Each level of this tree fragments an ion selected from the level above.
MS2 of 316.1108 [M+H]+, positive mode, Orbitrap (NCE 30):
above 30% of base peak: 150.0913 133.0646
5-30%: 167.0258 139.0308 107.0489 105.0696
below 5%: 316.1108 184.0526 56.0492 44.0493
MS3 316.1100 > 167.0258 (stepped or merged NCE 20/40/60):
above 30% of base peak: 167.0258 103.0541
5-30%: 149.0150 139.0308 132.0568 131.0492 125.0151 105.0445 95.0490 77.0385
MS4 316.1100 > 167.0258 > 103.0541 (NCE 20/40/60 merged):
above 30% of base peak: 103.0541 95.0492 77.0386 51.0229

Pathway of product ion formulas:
C18H19ClNO2+ -(C9H11NO)-> C9H8ClO+ -(CHClO)-> C8H7+
1. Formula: C18H18ClNO2
2. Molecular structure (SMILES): O=C(CCc1cccc(Cl)c1)NCC1COc2ccccc21
